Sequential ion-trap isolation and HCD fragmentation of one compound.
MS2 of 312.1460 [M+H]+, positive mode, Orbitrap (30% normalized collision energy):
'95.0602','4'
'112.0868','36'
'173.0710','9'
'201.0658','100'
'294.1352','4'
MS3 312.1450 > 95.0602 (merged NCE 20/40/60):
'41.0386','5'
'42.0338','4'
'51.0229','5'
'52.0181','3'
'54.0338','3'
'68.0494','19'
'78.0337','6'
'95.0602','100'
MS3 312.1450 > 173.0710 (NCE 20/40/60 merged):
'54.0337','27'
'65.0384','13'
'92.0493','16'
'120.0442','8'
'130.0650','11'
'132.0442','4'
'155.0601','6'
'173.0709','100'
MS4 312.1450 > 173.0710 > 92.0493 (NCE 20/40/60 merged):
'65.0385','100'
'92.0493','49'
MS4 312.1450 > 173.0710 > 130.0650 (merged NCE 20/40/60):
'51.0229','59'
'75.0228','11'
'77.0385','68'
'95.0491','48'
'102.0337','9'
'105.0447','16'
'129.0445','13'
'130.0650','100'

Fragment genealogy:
C16H18N5O2+ -(C11H11N3O2)-> C5H7N2+
C16H18N5O2+ -(C6H9N3O)-> C10H9N2O+ -(CHNO)-> C9H8N+
formula	C16H17N5O2
smiles	C(=O)(CCc1nc(=O)c2ccccc2[nH]1)Nc1c(C)n[nH]c1C
